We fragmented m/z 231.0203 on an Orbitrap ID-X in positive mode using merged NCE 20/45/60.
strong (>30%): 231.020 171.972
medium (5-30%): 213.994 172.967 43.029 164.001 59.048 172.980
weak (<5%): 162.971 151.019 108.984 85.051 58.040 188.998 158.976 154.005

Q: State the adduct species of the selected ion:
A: [M+H]+
Q: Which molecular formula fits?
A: C8H8Cl2N4
Q: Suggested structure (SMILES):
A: NC(N)=NN=Cc1cccc(Cl)c1Cl
